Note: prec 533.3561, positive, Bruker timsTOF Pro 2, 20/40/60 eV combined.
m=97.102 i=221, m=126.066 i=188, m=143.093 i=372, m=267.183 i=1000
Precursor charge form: [2M+H]+
Monoisotopic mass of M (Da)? 266.1743
What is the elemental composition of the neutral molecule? C13H22N4O2
Molecular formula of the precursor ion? C26H45N8O4+
What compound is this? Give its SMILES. O=C(NCCCc1nc(=O)[nH][nH]1)C1CCCCCC1
